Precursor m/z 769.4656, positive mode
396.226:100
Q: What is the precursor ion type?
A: [2M+Na]+
Q: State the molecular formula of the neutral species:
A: C21H31N3O3
Q: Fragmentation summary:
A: 396.226 C21H31N3NaO3+
Q: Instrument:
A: Bruker timsTOF Pro 2
Q: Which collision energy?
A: 40 eV
Q: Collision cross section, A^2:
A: 276.9
